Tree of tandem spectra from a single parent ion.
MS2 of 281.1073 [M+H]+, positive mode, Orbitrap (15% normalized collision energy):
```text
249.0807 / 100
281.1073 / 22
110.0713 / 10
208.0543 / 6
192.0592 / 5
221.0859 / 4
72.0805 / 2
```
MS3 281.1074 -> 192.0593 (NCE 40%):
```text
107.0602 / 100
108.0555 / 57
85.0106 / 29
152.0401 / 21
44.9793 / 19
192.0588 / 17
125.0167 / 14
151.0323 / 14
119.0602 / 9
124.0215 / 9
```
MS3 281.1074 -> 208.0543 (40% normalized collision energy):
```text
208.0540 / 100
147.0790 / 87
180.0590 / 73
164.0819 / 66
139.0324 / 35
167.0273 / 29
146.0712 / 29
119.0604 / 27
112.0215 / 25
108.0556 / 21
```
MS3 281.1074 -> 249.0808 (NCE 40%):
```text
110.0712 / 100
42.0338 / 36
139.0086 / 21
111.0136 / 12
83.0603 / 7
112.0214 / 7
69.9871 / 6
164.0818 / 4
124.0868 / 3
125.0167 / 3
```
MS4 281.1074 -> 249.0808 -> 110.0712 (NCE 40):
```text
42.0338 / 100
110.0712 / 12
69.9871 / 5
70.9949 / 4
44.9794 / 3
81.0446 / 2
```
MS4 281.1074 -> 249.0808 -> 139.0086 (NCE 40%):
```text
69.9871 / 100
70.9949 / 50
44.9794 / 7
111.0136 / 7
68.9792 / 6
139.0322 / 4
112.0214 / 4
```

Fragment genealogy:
C12H17N4O2S+ -(CH4O)-> C11H13N4OS+ -(C6H5NOS)-> C5H8N3+
C12H17N4O2S+ -(CH4O)-> C11H13N4OS+ -(C5H8N3)-> C6H5NOS+
- MolecularFormula: C12H16N4O2S
- Any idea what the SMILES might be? COCc1nc(C)c(C(=O)N(C)c2cnn(C)c2)s1
